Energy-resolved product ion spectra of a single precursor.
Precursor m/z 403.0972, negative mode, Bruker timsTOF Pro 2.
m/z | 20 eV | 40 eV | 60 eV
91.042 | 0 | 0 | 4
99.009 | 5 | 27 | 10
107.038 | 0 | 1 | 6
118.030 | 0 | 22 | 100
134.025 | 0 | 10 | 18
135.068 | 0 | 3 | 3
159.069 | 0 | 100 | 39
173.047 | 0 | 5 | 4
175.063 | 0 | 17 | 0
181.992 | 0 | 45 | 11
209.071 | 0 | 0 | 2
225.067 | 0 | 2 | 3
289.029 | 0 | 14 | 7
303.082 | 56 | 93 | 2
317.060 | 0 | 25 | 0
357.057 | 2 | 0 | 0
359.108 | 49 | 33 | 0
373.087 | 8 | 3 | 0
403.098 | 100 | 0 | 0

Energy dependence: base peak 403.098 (C19H19N2O6S-) at low CE -> 118.030 (C7H4NO-) at high CE.
{"adduct": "[M-H]-", "fragments": "359.108 C18H19N2O4S-; 317.060 C15H13N2O4S-; 303.082 C15H15N2O3S-; 289.029 C13H9N2O4S-; 181.992 C7H4NO3S-; 159.069 C10H9NO-; 118.030 C7H4NO-; 99.009 C4H3O3-", "formula": "C19H20N2O6S", "smiles": "CCOc1cccc(NS(=O)(=O)c2ccc(N3CC(C(=O)O)CC3=O)cc2)c1"}
